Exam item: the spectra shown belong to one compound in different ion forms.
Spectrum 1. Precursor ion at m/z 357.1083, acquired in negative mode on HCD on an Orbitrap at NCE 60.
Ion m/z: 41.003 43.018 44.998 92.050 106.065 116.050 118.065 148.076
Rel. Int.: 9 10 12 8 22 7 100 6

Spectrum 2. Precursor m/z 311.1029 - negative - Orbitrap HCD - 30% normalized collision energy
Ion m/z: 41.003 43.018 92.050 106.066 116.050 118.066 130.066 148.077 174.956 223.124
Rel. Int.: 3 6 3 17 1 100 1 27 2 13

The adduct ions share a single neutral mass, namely 312.1101 from 357.1083 as [M+HCOO]-, 312.1102 from 311.1029 as [M-H]-.
{"formula": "C17H16N2O4", "fragments": "from the [M+HCOO]- precursor, 118.065 C8H8N-; 106.065 C7H8N-; 44.998 CHO2-; 43.018 C2H3O-; 41.003 C2HO-", "smiles": "O=C(Nc1ccccc1)OCC1CN(c2ccccc2)C(=O)O1"}
